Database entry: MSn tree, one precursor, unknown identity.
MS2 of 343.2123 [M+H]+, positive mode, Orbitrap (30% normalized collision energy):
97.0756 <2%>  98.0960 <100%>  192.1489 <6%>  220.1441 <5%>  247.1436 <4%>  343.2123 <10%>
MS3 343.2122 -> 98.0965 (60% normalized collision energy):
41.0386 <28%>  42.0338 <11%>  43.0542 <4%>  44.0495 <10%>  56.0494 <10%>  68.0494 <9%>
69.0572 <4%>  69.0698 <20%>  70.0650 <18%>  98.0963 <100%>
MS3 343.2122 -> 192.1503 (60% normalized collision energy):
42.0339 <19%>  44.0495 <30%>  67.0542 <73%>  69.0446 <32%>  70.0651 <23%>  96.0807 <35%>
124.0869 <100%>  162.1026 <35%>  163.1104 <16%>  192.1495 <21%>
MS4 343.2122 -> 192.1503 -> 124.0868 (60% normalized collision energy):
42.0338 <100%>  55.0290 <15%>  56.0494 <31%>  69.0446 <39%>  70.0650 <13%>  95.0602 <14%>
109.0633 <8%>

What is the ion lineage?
C19H27N4O2+ -(C13H15N3O2)-> C6H12N+
C19H27N4O2+ -(C8H9NO2)-> C11H18N3+
Question: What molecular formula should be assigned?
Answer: C19H26N4O2
Question: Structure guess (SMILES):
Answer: CCc1nccn1CC1CCN(C(=O)Nc2ccccc2OC)CC1
